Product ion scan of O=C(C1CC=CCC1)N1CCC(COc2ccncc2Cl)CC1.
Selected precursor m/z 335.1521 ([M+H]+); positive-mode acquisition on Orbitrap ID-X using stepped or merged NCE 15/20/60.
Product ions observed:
335.1529 4
206.1539 69
130.0051 8
98.0960 100
81.0696 21
79.0539 3
44.0493 3
